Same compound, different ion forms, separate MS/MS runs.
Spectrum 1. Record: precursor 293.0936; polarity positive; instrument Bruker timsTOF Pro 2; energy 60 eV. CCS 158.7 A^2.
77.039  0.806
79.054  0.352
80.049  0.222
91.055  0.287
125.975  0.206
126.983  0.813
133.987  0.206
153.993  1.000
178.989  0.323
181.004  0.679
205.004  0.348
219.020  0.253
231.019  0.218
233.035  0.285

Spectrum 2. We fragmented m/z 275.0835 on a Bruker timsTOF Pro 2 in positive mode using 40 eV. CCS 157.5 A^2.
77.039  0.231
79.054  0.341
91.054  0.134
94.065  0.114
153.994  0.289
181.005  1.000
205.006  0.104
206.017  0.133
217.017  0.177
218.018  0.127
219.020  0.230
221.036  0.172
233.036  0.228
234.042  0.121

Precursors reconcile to 292.0863 from 293.0936 as [M+H]+, 292.0868 from 275.0835 as [M+H-H2O]+.
Q: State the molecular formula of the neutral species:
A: C12H15F3N2OS
Q: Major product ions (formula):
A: from the [M+H]+ precursor, 205.004 C7H4F3N2S+; 181.004 C5H4F3N2S+; 153.993 C4H3F3NS+; 79.054 C6H7+; 77.039 C6H5+
Q: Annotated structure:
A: C1CN(c2ncc(C(F)(F)F)s2)CC(O)(C2CC2)C1
